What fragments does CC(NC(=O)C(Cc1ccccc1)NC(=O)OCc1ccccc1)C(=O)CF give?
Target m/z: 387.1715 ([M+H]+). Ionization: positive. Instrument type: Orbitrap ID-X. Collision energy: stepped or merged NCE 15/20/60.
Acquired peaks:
Mass	relative abundance	Annotation
65.0384	2.2
91.0540	100.0	C7H7+
210.1279	34.5	C15H16N+
343.1822	7.4	C20H24FN2O2+
